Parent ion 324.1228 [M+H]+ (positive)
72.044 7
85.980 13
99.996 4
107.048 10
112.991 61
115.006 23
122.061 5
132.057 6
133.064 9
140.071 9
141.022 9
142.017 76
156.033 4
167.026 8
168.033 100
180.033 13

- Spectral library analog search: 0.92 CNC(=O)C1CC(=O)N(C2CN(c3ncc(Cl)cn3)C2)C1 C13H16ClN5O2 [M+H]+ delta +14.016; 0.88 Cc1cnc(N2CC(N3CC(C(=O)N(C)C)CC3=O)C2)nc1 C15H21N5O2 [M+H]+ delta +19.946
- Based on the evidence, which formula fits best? C14H18ClN5O2
- Sum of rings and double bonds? 8
- Identify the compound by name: 1-[1-(5-chloropyrimidin-2-yl)azetidin-3-yl]-N,N-dimethyl-5-oxopyrrolidine-3-carboxamide
- Deduced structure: CN(C)C(=O)C1CC(=O)N(C2CN(c3ncc(Cl)cn3)C2)C1
- Instrument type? Bruker timsTOF Pro 2
- Energy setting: 60 eV
- Collision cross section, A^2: 166.6
